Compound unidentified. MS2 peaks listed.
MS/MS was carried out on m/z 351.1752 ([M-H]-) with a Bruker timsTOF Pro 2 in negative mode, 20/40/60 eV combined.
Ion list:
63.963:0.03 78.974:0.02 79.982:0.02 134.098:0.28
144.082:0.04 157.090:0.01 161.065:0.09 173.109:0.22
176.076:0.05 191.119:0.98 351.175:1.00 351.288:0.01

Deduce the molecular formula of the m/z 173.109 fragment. C11H13N2-
Candidate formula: C18H28N2O3S
Give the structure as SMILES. Cc1cc(C)c(NC(=O)CNS(=O)(=O)CC2CCCCC2)c(C)c1
